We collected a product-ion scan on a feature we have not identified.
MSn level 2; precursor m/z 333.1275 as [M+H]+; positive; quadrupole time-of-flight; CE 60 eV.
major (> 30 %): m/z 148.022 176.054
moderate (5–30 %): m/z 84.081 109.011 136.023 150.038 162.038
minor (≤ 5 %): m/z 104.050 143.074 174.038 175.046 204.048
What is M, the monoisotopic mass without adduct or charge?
332.1195
Major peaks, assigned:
176.054 C10H10NS+, 162.038 C9H8NS+, 150.038 C8H8NS+, 148.022 C8H6NS+, 136.023 C7H6NS+, 84.081 C5H10N+
What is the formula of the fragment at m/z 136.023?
C7H6NS+
Neutral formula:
C17H20N2O3S
Translate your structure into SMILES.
CC1(C(=O)O)CCN(C(=O)CCCc2nc3ccccc3s2)C1
